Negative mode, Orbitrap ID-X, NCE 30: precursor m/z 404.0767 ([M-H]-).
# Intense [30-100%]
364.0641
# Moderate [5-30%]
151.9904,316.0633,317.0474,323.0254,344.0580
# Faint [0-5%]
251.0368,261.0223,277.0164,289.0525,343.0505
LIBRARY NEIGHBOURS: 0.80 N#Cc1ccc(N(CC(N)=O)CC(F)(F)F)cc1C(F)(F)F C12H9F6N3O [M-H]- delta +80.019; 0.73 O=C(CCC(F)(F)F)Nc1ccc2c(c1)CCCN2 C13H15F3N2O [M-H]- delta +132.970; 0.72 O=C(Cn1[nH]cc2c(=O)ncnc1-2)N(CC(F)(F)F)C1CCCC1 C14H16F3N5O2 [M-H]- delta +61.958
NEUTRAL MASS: 405.0856
FORMULA: C20H15ClF3N3O
SMILES: c1(C2(C3CC3)c3cc(Cl)ccc3NC(=O)N2CC(F)(F)F)ccc(C#N)cc1
